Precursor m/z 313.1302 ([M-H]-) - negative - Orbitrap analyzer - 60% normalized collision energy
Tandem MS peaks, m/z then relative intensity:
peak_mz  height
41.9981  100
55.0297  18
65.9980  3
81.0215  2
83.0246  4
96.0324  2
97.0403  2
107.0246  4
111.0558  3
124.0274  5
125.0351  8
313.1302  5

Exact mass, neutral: 314.1379. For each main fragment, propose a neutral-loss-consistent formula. 125.0351 C5H5N2O2-, 55.0297 C2H3N2-, 41.9981 CNO-. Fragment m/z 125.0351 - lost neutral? C11H12N2O. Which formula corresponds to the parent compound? C16H18N4O3. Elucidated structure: c1cccc(C2CN(C(=O)c3c[nH]c(=O)n(C)c3=O)CC2N)c1.
